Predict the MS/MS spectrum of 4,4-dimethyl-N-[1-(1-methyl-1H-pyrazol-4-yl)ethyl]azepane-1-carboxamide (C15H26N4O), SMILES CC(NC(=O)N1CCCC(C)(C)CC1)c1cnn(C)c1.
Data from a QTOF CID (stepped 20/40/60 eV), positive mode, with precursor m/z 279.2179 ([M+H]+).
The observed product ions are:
83.061;234 C4H7N2+,
109.076;999 C6H9N2+,
152.082;640 C7H10N3O+,
154.123;515 C9H16NO+,
171.150;329 C9H19N2O+,
197.165;217 C11H21N2O+,
279.218;801 C15H27N4O+
